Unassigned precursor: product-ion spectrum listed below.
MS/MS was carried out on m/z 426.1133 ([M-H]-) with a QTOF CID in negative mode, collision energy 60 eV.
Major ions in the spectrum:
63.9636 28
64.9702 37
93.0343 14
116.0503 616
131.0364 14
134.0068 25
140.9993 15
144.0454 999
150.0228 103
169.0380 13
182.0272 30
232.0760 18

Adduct [M-H]- -> M = 426.1133 + 1.0073 = 427.1206 Da
There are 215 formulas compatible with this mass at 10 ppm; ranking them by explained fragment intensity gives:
C14H21N9O3S2 -0.7 ppm, 100%
C21H21N3O5S +0.9 ppm, 100%
C16H24F3N3O3S2 -1.3 ppm, 100%
C19H23F2N3O2S2 +1.4 ppm, 100%
C18H22FN3O6S -1.8 ppm, 100%
Same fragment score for C21H21N3O5S and C14H21N9O3S2; reported formula C21H21N3O5S (error +0.9 ppm, RDBE 13).
Taking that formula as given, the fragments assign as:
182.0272 C8H8NO2S-, loss of C13H12N2O3
150.0228 C4H8NO3S-, loss of C17H12N2O2
144.0454 C9H6NO-, loss of C12H14N2O4S
116.0503 C8H6N-, loss of C13H14N2O5S
64.9702 HO2S-, loss of C21H19N3O3
Each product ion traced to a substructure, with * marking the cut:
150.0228 *S(=O)(=O)N1CCOCC1
144.0454 *c1cc(O)nc2ccccc12
Matched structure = 2-hydroxy-N-{[2-(morpholine-4-sulfonyl)phenyl]methyl}quinoline-4-carboxamide, C21H21N3O5S, O=C(NCc1ccccc1S(=O)(=O)N1CCOCC1)c1cc(O)nc2ccccc12
